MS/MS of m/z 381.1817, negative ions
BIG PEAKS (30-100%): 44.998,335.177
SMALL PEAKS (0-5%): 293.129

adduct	[M+HCOO]-
formula	C21H24N2O2
smiles	CC(C)Oc1cccc(CN(C)C(=O)Cc2c[nH]c3ccccc23)c1
instrument	Orbitrap ID-X
collision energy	NCE 20%
